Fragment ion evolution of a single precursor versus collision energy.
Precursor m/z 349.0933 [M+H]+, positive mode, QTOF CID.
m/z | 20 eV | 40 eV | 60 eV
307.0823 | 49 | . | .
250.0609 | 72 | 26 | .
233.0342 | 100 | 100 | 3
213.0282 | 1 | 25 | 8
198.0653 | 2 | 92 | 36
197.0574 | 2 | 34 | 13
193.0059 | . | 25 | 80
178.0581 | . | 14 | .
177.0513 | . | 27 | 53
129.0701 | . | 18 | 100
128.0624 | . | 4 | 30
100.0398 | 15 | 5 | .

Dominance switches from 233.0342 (C11H9ClF3+) to 129.0701 (C10H9+) across the collision energy range.
formula	C15H16ClF3N2O2
smiles	CC(=O)NCC(=O)NCC1(c2cc(C(F)(F)F)ccc2Cl)CC1
